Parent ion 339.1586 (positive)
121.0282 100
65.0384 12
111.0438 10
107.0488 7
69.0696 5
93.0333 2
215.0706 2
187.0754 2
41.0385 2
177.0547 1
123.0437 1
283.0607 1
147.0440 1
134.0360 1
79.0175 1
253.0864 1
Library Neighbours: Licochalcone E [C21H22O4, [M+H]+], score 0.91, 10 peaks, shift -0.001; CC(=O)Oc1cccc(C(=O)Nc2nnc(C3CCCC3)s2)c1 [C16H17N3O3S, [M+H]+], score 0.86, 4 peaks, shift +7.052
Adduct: [M+H]+
Neutral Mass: 338.1518
Formula: C21H22O4
Fragments: 121.0282 C7H5O2+; 111.0438 C6H7O2+; 65.0384 C5H5+
Class: Phenylpropanoids and polyketides > Linear 1,3-diarylpropanoids > Chalcones and dihydrochalcones
Smiles: C=CC(C)(C)c1cc(C=CC(=O)c2ccc(OC)cc2)c(O)cc1O
Instrument: Orbitrap ID-X
Collision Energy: 60% (normalized)
